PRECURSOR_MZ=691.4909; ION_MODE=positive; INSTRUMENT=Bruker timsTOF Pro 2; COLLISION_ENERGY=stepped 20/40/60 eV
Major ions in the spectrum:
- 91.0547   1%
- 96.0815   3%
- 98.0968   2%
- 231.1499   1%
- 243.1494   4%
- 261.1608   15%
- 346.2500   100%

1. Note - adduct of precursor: [2M+H]+
2. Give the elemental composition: C20H31N3O2
3. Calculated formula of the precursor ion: C40H63N6O4+
4. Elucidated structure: CC1(O)CCCN(C(=O)NCc2ccc(CN3CCCCC3)cc2)C1
